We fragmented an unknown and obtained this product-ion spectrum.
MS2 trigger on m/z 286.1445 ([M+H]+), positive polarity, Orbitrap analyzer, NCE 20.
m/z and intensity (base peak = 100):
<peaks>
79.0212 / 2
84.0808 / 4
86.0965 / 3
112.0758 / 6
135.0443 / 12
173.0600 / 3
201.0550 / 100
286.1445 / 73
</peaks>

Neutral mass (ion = [M+H]+): 286.1445 - 1.0073 = 285.1372 Da.
Within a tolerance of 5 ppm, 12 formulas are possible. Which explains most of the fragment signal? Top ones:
C9H21ClFN5O2 +1.6 ppm, 84%
C8H21FN5O3P +2.2 ppm, 89%
C17H19NO3 +2.6 ppm, 98%
C7H17F2N7O3 +4.0 ppm, 98%
Tie-break: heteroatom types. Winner C17H19NO3 (+2.6 ppm, RDBE 9); runner-up C7H17F2N7O3 needs more element kinds.
Sub-formulas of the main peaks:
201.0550 C12H9O3+, loss of piperidine (C5H11N)
135.0443 C8H7O2+, loss of C9H13NO
112.0758 C6H10NO+, loss of C11H10O2
86.0965 C5H12N+, loss of C12H8O3
84.0808 C5H10N+, loss of C12H10O3; tetrahydropyridinium (piperidine type)
Observed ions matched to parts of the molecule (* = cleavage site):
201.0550 *C(=O)C=CC=Cc1ccc2c(c1)OCO2
112.0758 *C(=O)N1CCCCC1
86.0965 *N1CCCCC1
84.0808 *N1CCCCC1
Output: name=piperine; formula=C17H19NO3; smiles=O=C(C=CC=Cc1ccc2c(c1)OCO2)N1CCCCC1
State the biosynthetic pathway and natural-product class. Alkaloids / Lysine alkaloids
